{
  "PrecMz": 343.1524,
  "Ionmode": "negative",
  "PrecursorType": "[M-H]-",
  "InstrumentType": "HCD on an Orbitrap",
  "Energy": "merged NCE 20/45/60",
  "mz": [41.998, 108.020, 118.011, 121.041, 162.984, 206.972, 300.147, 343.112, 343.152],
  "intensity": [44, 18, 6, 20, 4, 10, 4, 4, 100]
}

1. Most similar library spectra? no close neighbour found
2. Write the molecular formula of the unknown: C16H20N6O3
3. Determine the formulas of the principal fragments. 300.147 C15H18N5O2-; 121.041 C6H5N2O-; 108.020 C4H2N3O-; 41.998 CNO-
4. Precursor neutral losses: CHNO (isocyanic acid) to 300.147
5. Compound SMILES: NC(=O)c1ccc(C(=O)Nc2cnn(CCN3CCOCC3)c2)nc1
